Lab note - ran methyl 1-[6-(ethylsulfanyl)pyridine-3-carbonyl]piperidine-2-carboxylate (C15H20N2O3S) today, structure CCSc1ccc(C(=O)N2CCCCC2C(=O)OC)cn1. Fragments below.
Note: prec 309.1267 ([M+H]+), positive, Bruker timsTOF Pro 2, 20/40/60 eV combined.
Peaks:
82.066  2
84.082  3
110.007  5
138.002  11
140.018  12
142.087  7
166.033  17
168.049  11
281.097  2
309.128  100
CCS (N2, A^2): 176.8
